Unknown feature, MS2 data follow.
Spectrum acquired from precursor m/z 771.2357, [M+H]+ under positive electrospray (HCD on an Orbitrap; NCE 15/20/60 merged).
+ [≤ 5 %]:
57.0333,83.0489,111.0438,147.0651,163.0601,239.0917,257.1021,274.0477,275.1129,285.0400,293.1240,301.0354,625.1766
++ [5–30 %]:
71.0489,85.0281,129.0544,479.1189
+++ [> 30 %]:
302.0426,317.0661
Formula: C34H42O20
Rdbe: 14
Smiles: C1(OCC2OC(Oc3c(-c4ccc(O)cc4)oc4cc(O)c(OC)c(O)c4c3=O)C(OC3OC(C)C(O)C(O)C3O)C(O)C2O)OC(C)C(O)C(O)C1O
